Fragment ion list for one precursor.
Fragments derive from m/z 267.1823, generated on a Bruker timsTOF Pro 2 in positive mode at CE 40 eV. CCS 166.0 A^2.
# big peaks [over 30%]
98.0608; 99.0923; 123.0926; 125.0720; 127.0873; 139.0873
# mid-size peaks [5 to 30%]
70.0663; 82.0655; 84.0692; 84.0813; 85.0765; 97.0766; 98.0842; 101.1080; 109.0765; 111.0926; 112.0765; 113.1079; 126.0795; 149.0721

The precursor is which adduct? [M+H]+
Exact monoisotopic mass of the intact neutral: 266.1743
Composition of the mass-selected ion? C13H23N4O2+
Base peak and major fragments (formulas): 139.0873 C7H11N2O+, 127.0873 C6H11N2O+, 125.0720 C6H9N2O+, 123.0926 C7H11N2+, 113.1079 C6H13N2+, 109.0765 C6H9N2+, 99.0923 C5H11N2+, 98.0608 C5H8NO+
Identify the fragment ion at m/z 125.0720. C6H9N2O+
Neutral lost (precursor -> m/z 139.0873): C6H12N2O
Q: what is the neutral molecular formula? C13H22N4O2
Hydrogen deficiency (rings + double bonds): 5
Structural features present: amide; secondary amine; piperazine; pyrazole
Compound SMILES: Cc1nn(C)c(C)c1OCC(=O)N1CCNCC1C
Compound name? 1-(2-methylpiperazin-1-yl)-2-[(1,3,5-trimethyl-1H-pyrazol-4-yl)oxy]ethan-1-one
